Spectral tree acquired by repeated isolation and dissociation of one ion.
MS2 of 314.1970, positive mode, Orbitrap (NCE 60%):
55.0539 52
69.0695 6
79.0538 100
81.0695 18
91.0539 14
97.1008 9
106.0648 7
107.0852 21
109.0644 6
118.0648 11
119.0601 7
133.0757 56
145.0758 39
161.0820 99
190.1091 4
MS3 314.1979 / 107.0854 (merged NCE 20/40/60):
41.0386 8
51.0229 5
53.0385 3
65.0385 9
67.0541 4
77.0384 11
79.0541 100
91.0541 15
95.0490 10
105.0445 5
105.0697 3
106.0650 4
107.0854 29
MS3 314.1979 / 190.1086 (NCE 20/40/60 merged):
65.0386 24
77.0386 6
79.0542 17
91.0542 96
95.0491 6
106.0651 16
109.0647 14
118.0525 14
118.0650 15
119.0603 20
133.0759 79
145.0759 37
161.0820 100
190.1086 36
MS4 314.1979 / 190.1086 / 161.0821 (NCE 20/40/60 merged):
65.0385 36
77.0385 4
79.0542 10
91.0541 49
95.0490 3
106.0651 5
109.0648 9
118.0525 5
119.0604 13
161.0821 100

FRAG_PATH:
C17H24N5O+, minus C9H13N5O gives C8H11+
C17H24N5O+, minus C8H12O gives C9H12N5+, minus CH3N gives C8H9N4+
Fragmented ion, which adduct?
[M+H]+
Formula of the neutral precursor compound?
C17H23N5O
Proposed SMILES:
Cc1ccc(-n2nnnc2CNC(=O)CCC2CCCC2)cc1
